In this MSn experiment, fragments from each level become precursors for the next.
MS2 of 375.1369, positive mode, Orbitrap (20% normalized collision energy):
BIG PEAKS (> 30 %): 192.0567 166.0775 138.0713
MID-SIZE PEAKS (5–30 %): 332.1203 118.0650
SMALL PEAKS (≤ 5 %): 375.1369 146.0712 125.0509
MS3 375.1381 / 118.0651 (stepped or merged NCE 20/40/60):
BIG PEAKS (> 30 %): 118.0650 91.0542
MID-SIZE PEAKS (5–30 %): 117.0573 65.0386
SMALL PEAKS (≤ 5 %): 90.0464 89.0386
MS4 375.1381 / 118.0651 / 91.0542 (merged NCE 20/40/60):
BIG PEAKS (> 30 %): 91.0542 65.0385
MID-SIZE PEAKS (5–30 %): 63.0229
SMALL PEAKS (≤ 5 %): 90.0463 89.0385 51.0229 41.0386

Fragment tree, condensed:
C17H17F2N6O2+, minus C9H9F2N5O2 gives C8H8N+, minus CHN gives C7H7+
Adduct	[M+H]+
Formula	C17H16F2N6O2
Smiles	Cc1nnnn1-c1cc(NC(=O)NCC(O)c2ccc(F)cc2)ccc1F
